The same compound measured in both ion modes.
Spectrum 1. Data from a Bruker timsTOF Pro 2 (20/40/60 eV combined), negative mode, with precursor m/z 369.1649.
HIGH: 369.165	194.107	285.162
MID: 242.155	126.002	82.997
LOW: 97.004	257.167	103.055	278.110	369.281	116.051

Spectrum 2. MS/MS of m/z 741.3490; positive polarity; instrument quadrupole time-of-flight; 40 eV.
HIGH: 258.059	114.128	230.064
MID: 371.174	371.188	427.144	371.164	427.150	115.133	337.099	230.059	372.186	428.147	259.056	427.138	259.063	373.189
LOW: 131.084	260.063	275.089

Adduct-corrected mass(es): 370.1722 from 369.1649 as [M-H]-, 370.1709 from 741.3490 as [2M+H]+.
Formula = C21H26N2O2S
Fragments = from the [2M+H]+ precursor, 258.059 C14H12NO2S+, 230.064 C13H12NOS+, 114.128 C7H16N+
Smiles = O=C(NC(Cc1ccccc1)C(=O)NCC1CCCCC1)c1cccs1
